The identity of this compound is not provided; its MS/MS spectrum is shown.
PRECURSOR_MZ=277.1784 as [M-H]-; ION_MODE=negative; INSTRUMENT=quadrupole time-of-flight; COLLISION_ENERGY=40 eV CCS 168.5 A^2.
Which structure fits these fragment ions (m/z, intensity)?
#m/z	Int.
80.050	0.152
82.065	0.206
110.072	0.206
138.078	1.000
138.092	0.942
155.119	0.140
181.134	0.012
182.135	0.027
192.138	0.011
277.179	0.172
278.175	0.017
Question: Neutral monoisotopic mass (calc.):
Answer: 278.1855
Question: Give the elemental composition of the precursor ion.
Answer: C13H21N6O-
Question: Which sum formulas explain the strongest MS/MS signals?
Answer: 138.092 C8H12NO-, 138.078 C5H8N5-, 82.065 C5H8N-
Question: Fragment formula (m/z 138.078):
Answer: C5H8N5-
Question: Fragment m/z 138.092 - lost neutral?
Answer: C5H9N5
Question: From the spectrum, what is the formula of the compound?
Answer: C13H22N6O
Question: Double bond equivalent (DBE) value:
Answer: 6
Question: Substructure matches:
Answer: amide; tertiary amine; piperidine; pyrrolidine
Question: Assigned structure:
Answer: CN1CCC(CC(=O)N2CCCC2c2nnn[nH]2)CC1
